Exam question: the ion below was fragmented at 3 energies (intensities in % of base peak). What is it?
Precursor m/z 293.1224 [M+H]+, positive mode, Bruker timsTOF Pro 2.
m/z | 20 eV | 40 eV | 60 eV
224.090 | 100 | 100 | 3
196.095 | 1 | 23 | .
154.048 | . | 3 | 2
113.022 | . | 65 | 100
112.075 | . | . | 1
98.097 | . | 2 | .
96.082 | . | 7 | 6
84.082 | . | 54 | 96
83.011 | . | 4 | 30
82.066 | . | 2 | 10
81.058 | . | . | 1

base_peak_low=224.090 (C9H13F3NO2+); base_peak_high=113.022 (C3H4F3O+)
Fragments	224.090 C9H13F3NO2+, 196.095 C8H13F3NO+, 113.022 C3H4F3O+, 84.082 C5H10N+, 83.011 C2H2F3+, 82.066 C5H8N+
Formula	C11H15F3N4O2
Smiles	O=C(COCC(F)(F)F)N1CCCC1Cn1ccnn1
